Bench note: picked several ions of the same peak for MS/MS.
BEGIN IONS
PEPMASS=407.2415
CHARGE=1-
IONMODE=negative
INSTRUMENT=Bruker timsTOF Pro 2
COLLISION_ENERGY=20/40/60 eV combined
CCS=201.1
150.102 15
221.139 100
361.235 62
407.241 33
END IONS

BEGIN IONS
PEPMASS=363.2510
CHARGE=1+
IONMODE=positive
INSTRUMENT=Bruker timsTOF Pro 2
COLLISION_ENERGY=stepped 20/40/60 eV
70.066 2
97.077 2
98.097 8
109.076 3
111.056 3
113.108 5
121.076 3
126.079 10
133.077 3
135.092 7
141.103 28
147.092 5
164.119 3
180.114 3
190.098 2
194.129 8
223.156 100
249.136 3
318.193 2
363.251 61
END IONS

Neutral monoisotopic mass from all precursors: 362.2433 from 407.2415 as [M+HCOO]-; 362.2437 from 363.2510 as [M+H]+.
FORMULA	C18H30N6O2
FRAGMENTS	from the [M+HCOO]- precursor, 361.235 C18H29N6O2-; 221.139 C11H17N4O-; 150.102 C8H12N3-
SMILES	CC(=O)NCC1CN(C(=O)NCC2(N(C)C)CC2)CC1c1cncn1C
